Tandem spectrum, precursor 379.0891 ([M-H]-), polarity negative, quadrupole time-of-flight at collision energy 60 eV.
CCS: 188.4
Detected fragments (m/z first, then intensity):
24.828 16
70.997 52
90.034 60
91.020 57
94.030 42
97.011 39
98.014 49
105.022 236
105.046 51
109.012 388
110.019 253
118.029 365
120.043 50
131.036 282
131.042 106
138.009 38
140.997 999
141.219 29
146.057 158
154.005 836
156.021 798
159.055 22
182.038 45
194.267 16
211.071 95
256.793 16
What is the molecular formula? C18H21ClN2O3S. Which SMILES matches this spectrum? COc1ccc(Cl)c(N2CCN(Cc3cc(C(=O)O)sc3C)CC2)c1.
